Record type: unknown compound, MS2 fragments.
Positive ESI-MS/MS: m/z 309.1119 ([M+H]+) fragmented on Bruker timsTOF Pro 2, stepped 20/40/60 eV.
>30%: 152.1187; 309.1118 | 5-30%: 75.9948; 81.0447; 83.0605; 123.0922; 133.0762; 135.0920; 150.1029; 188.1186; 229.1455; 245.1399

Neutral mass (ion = [M+H]+): 309.1119 - 1.0073 = 308.1046 Da.
formula_candidates=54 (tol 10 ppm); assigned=C14H17ClN4O2; error=+2.0 ppm; rdbe=8
Working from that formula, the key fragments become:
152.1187 C8H14N3+, loss of C6H4ClNO2
150.1029 C8H12N3+, loss of C6H6ClNO2
135.0920 C8H11N2+, loss of C6H7ClN2O2
123.0922 C7H11N2+, loss of C7H7ClN2O2
83.0605 C4H7N2+, loss of C10H11ClN2O2
81.0447 C4H5N2+, loss of C10H13ClN2O2
75.9948 C2H3ClN+, loss of C12H15N3O2
For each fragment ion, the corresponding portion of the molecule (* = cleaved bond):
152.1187 *N1CCCC(c2ccn[nH]2)C1
150.1029 *N1CCCC(c2ccn[nH]2)C1
135.0920 *CCCC(C*)c1ccn[nH]1
83.0605 *C(*)c1ccn[nH]1
Here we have 2-(5-chloro-3-methyl-1,2-oxazol-4-yl)-1-[3-(1H-pyrazol-5-yl)piperidin-1-yl]ethan-1-one, C14H17ClN4O2, whose SMILES is Cc1noc(Cl)c1CC(=O)N1CCCC(c2ccn[nH]2)C1.
